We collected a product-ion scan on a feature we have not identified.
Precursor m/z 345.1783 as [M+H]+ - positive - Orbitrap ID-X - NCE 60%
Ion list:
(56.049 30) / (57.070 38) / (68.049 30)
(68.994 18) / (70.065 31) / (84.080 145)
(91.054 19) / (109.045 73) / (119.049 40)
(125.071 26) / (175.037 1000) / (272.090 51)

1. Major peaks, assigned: 272.090 C13H13F3NO2+, 175.037 C8H6F3O+, 119.049 C8H7O+, 84.080 C5H10N+, 70.065 C4H8N+, 57.070 C4H9+
2. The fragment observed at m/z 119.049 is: C8H7O+
3. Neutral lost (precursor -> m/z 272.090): C4H11N
4. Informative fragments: 70.065 = pyrrolinium (proline/pyrrolidine immonium); 57.070 = butyl cation
5. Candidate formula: C17H23F3N2O2
6. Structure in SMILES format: c1cc(OC(F)(F)F)ccc1CN1CCC(C(=O)NC(C)(C)C)C1
